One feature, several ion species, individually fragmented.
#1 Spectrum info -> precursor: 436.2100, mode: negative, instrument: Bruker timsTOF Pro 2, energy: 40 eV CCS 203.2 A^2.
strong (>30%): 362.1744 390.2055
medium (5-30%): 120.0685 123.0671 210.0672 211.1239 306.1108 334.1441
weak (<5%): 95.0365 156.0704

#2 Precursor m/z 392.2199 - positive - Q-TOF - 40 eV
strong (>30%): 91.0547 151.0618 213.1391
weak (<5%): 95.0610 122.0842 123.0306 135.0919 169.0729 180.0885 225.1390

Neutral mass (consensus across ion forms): 391.2118 from 436.2100 as [M+HCOO]-, 391.2126 from 392.2199 as [M+H]+
- Deduce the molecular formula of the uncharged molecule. C21H25N7O
- Fragment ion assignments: from the [M+H]+ precursor, 213.1391 C14H17N2+, 151.0618 C6H7N4O+, 122.0842 C7H10N2+, 91.0547 C7H7+
- Structural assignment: CC1(C)CN(C(=O)c2nc3n(n2)CCCN3)C1c1nccn1Cc1ccccc1
